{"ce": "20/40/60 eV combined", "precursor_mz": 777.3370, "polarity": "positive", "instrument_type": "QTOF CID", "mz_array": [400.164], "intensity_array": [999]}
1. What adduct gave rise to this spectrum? [2M+Na]+
2. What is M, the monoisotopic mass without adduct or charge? 377.1739
3. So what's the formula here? C22H23N3O3
4. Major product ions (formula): 400.164 C22H23N3NaO3+
